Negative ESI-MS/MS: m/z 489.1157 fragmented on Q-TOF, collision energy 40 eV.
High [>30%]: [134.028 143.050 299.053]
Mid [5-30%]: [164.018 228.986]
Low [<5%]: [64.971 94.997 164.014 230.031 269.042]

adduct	[M+HCOO]-
formula	C22H24N2O4S2
fragments	299.053 C12H15N2O3S2-, 143.050 C10H7O-, 134.028 C4H8NO2S-
rdbe	12
smiles	O=C(Cc1ccc(S(=O)(=O)N2CCCC2)s1)NCCOc1ccc2ccccc2c1
